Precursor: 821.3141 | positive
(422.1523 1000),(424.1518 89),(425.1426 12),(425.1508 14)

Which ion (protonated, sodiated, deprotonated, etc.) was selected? [2M+Na]+
Best-fit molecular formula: C21H25N3O3S
MS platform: Bruker timsTOF Pro 2
CE: 20 eV
CCS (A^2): 279.5
